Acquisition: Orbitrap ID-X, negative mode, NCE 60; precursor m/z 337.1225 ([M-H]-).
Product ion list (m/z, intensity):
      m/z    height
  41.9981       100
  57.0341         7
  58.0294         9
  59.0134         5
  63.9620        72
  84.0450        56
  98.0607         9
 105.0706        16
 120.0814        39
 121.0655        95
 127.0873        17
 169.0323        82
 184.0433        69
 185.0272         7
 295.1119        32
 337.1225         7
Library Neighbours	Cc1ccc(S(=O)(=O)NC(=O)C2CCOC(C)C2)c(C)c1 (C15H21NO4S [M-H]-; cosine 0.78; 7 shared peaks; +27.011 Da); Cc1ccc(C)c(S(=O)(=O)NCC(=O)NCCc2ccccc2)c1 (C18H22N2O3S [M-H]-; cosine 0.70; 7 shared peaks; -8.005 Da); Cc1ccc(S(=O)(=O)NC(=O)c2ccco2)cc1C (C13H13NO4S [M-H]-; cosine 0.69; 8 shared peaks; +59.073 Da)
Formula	C16H22N2O4S
Neutral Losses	C2H2O (ketene) to 295.1119
Diagnostic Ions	41.9981 = cyanate
Smiles	CC(=O)N1CCCC(C(=O)NS(=O)(=O)c2ccc(C)c(C)c2)C1
